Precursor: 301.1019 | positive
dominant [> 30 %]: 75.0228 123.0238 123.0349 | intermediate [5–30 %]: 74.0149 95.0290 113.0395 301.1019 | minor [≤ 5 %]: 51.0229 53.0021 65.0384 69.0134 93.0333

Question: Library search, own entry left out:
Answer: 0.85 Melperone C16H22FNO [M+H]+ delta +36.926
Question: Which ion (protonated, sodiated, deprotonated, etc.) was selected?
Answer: [M+H]+
Question: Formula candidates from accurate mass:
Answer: C13H17FN2O3S (+0.8 ppm), C10H18F2N2O4S (-3.0 ppm), C8H12F4N6O2 (-3.9 ppm); 24 CHNOPSFCl formulas within 5 ppm
Question: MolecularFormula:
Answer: C13H17FN2O3S
Question: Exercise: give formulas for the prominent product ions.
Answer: 123.0238 C7H4FO+; 95.0290 C6H4F+; 75.0228 C6H3+; 74.0149 C6H2+
Question: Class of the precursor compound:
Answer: Benzoic acids and derivatives
Question: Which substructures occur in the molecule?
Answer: amide, sulfonamide, benzene ring, aryl fluoride
Question: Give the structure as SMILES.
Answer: CS(=O)(=O)N1CCCN(C(=O)c2ccccc2F)CC1
Question: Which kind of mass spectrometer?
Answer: Orbitrap ID-X, MSn scans merged into one pseudo-MS2
Question: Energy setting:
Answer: NCE 20/30/40/60 merged
